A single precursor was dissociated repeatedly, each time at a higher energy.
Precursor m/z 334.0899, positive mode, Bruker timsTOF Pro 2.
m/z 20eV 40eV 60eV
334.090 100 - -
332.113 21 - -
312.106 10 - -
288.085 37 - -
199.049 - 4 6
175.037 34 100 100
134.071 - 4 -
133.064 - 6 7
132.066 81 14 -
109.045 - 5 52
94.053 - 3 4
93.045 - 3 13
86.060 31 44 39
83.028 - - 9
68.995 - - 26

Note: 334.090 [C14H15F3NO5+] is the top peak at low CE, replaced by 175.037 [C8H6F3O+] once the energy is high.
1. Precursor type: [M+H]+
2. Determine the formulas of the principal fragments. 288.085 C13H13F3NO3+; 175.037 C8H6F3O+; 132.066 C5H10NO3+; 86.060 C4H8NO+; 68.995 CF3+
3. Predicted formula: C14H14F3NO5
4. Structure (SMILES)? O=C(O)C1CN(C(=O)Cc2ccc(OC(F)(F)F)cc2)CCO1
